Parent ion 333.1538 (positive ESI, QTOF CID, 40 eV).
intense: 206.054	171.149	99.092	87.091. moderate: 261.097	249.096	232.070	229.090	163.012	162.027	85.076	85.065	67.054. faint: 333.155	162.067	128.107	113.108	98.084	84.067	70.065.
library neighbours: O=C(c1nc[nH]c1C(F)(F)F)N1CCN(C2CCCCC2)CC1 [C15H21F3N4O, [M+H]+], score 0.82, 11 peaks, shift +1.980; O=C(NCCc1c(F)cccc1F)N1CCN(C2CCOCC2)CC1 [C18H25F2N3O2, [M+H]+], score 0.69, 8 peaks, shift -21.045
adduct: [M+H]+
candidate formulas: C9H25FN6O2S2 (+0.2 ppm), C10H25ClN4O6 (+0.8 ppm), C14H19F3N4O2 (+1.5 ppm), C20H17FN4 (+8.4 ppm); 51 CHNOPSFCl formulas within 10 ppm
formula: C14H19F3N4O2
precursor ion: C14H20F3N4O2+
smiles: O=C(c1nc[nH]c1C(F)(F)F)N1CCN(C2CCOCC2)CC1
